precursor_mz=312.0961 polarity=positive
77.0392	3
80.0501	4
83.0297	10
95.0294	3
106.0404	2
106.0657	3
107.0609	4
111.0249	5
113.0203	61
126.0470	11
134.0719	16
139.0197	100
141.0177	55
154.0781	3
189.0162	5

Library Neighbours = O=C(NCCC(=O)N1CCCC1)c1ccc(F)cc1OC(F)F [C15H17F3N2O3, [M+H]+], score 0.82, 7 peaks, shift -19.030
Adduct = [M+H]+
Formula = C14H12F3N3O2
Precursor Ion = C14H13F3N3O2+
Smiles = O=C(c1c(F)cccc1OC(F)F)N1CCCc2n[nH]cc21
Name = 4-[2-(difluoromethoxy)-6-fluorobenzoyl]-2H,4H,5H,6H,7H-pyrazolo[4,3-b]pyridine
Instrument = Bruker timsTOF Pro 2
Collision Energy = 60 eV
Ccs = 168.6
